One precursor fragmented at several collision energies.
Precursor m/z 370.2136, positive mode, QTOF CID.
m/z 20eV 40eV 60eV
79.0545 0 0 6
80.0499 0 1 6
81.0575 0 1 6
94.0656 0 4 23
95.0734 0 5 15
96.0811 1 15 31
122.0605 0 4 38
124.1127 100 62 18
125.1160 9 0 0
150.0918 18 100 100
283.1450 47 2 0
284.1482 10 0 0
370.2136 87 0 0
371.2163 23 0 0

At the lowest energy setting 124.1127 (C8H14N+) is the base peak; at the highest, 150.0918 (C9H12NO+) is.
adduct: [M+H]+
formula: C21H27N3O3
smiles: CCn1c(C)cc(C(=O)Nc2cccc(C(=O)N3CCOCC3)c2C)c1C
